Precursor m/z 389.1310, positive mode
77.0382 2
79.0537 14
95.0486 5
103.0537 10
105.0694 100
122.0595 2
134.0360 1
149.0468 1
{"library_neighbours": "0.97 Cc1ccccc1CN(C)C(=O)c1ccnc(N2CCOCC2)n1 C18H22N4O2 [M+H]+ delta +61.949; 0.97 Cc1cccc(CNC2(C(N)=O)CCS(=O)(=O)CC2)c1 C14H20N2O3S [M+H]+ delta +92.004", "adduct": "[M+H]+", "formula": "C23H20N2O2S", "fragments": "105.0694 C8H9+; 103.0537 C8H7+; 95.0486 C6H7O+; 79.0537 C6H7+", "groups": "phenol; benzene ring; thiazole", "smiles": "Oc1ccc(-c2csc(=Nc3ccccc3)n2CCc2ccccc2)c(O)c1", "instrument": "Orbitrap ID-X", "collision_energy": "NCE 60"}
